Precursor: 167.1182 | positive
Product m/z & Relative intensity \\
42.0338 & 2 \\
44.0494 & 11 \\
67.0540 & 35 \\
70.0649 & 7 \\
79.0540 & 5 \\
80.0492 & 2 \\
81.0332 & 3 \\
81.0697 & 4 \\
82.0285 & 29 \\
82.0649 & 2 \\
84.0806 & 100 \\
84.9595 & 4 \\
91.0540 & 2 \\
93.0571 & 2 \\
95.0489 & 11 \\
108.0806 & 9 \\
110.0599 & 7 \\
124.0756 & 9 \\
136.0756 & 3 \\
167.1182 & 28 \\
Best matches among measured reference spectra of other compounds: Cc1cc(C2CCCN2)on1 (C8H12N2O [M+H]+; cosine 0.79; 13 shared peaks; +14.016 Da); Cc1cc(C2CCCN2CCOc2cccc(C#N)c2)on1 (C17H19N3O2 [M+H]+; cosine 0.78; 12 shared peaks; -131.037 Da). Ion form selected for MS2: [M+H]+. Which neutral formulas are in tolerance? C9H14N2O (+1.9 ppm). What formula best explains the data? C9H14N2O. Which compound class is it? Amines. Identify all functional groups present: tertiary amine, pyrrolidine. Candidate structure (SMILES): Cc1cc(C2CCCN2C)on1. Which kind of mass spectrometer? Orbitrap ID-X. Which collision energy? NCE 30%.
